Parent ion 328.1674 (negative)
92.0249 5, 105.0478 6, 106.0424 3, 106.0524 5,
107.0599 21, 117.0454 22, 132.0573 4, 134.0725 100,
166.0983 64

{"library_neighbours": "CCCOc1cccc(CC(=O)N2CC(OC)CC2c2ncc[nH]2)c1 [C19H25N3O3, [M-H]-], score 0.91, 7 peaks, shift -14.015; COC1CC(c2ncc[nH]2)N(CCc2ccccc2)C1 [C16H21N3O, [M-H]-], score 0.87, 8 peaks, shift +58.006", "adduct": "[M-H]-", "formula": "C18H23N3O3", "groups": "amide; methoxy; benzene ring; pyrrolidine; imidazole", "smiles": "O(C)C1CC(c2ncc[nH]2)N(C(=O)Cc2cccc(COC)c2)C1", "name": "1-[(2S,4R)-2-(1H-imidazol-2-yl)-4-methoxypyrrolidin-1-yl]-2-[3-(methoxymethyl)phenyl]ethan-1-one", "instrument": "Bruker timsTOF Pro 2", "collision_energy": "40 eV", "ccs": "181.1"}
